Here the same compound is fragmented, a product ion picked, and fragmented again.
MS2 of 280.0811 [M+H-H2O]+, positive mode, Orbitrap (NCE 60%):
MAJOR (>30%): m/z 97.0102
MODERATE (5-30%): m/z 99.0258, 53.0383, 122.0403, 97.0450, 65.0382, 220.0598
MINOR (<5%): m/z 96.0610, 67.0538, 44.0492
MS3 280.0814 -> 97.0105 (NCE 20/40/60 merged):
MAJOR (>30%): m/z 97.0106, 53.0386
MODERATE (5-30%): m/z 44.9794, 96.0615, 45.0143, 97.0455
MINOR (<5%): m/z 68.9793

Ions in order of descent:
C12H15BNO4S+ -(C7H10BNO4)-> C5H5S+
Anyone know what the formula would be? C12H16BNO5S. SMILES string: O=C(O)CC1CCC(NC(=O)Cc2cccs2)B(O)O1. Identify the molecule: Vaborbactam.
